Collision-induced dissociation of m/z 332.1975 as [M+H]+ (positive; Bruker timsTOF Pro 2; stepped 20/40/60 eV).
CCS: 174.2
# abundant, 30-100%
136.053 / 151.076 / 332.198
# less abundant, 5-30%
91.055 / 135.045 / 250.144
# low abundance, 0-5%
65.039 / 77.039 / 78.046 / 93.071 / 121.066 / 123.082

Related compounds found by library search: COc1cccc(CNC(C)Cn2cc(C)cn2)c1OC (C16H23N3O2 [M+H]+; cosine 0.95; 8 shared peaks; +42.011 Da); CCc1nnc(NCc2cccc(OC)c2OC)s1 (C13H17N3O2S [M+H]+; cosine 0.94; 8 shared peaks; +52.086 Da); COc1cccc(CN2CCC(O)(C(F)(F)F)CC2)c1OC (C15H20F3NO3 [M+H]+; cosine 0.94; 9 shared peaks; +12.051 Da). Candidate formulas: C9H27FN7O3P (+1.6 ppm), C18H25N3O3 (+1.9 ppm), C16H27F2N3S (+2.6 ppm); 23 CHNOPSFCl formulas within 10 ppm. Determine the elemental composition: C18H25N3O3. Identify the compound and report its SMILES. COc1cccc(CN2CCOC(C)(c3cnn(C)c3)C2)c1OC.
